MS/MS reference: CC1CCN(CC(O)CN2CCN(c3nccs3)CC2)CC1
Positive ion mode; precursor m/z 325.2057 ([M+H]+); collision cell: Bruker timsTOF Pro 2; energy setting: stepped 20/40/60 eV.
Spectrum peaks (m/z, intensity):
- +++, >30%: 325.206 [C16H29N4OS+]; 156.139 [C9H18NO+]; 112.113 [C7H14N+]
- ++, 5-30%: 226.102 [C10H16N3OS+]; 127.033 [C5H7N2S+]; 153.049 [C7H9N2S+]; 100.077 [C5H10NO+]; 182.076 [C8H12N3S+]; 82.066 [C5H8N+]
- +, <5%: 101.018 [C3H5N2S+]; 100.022
